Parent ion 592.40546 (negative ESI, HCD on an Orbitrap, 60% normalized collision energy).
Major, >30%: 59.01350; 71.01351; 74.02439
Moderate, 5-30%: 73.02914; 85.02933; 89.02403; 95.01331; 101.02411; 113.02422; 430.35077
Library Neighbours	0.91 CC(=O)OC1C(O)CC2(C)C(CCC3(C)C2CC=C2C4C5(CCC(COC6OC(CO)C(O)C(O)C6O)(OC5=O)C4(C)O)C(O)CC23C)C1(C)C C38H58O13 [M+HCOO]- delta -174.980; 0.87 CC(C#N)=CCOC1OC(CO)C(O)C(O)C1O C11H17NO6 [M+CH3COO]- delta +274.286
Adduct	[M-H]-
Formula	C30H59NO10
Fragments	74.02439 C2H4NO2-; 71.01351 C3H3O2-; 59.01350 C2H3O2-
Class	Fatty acyl glycosides
Smiles	CC(O)C(CCCCCCCCCCCCCCCCC(O)C(C)NCC(=O)O)OC1OC(CO)C(O)C(O)C1O
